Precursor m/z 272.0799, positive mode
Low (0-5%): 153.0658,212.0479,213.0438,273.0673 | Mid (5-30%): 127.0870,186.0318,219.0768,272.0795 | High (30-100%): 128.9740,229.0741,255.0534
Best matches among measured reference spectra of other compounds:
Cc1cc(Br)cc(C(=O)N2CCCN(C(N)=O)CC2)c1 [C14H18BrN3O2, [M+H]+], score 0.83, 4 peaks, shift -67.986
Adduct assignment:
[M+H]+
Q: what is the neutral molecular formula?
C11H14ClN3O3
Give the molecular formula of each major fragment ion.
255.0534 C11H12ClN2O3+; 229.0741 C10H14ClN2O2+; 219.0768 C11H11N2O3+; 186.0318 C8H9ClNO2+; 128.9740 C5H2ClO2+
Which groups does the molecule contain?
amide; urea; furan; aryl chloride
What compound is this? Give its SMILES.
NC(=O)N1CCCN(C(=O)c2ccc(Cl)o2)CC1
Annotated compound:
4-(5-chlorofuran-2-carbonyl)-1,4-diazepane-1-carboxamide
Which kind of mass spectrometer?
Bruker timsTOF Pro 2
Collision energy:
20 eV
CCS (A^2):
155.2
